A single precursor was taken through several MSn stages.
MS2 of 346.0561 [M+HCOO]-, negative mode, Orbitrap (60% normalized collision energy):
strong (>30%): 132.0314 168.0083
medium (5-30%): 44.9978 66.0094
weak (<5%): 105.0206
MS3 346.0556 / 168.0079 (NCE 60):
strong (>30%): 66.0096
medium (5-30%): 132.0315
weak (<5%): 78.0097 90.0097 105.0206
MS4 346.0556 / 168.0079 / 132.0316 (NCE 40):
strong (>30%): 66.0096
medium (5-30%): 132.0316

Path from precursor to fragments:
C11H13ClN5O6-, minus C6H10O6 gives C5H3ClN5-, minus ClH gives C5H2N5-
FORMULA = C10H12ClN5O4
CLASS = Nucleosides, nucleotides, and analogues > Purine nucleosides
SMILES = Nc1nc(Cl)nc2c1ncn2C1OC(CO)C(O)C1O
NAME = 2-Chloroadenosine
